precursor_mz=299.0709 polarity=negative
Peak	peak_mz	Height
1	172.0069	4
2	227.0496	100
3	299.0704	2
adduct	[M-H]-
formula	C12H16N2O5S
smiles	COc1cncc(S(=O)(=O)N(CCC(=O)O)C2CC2)c1
instrument	Bruker timsTOF Pro 2
collision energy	20 eV
ccs	160.4
